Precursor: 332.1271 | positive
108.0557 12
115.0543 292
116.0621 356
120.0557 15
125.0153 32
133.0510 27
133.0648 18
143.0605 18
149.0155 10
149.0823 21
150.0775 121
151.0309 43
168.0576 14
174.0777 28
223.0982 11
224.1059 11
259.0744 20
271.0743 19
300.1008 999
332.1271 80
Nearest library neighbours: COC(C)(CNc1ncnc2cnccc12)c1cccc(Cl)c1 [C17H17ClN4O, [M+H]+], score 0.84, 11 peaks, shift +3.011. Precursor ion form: [M+H]+. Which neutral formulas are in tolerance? C16H18ClN5O (-0.5 ppm), C11H23FNO7P (+0.6 ppm), C11H18ClF4N5 (+3.4 ppm), C19H16F3NO (+4.3 ppm); 29 CHNOPSFCl formulas within 5 ppm. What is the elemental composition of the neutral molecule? C16H18ClN5O. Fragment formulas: 300.1008 C15H15ClN5+, 151.0309 C9H8Cl+, 150.0775 C6H8N5+, 116.0621 C9H8+, 115.0543 C9H7+. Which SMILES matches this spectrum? O(C)C(C)(CNc1ncnc2c1cnn2C)c1cccc(Cl)c1. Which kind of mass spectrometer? Orbitrap ID-X. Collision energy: stepped or merged NCE 20/30/60.
